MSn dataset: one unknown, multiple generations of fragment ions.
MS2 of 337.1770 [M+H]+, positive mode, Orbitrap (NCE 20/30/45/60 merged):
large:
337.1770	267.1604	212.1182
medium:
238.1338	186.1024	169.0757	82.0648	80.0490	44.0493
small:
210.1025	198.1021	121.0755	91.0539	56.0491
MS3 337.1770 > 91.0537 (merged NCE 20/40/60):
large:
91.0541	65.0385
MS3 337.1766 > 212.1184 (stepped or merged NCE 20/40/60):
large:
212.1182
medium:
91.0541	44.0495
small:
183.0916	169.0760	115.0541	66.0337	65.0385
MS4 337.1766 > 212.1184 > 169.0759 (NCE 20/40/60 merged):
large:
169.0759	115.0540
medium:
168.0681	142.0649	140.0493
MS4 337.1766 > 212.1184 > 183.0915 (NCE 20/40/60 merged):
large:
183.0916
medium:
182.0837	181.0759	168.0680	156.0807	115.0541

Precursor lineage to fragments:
C18H21N6O+ -(C11H14N6O)-> C7H7+
C18H21N6O+ -(C5H7N3O)-> C13H14N3+ -(C2H5N)-> C11H9N2+
C18H21N6O+ -(C5H7N3O)-> C13H14N3+ -(CH3N)-> C12H11N2+
FORMULA: C18H20N6O
SMILES: Cc1ccccc1-c1ccc(N2CCN(Cc3nnco3)CC2)nn1
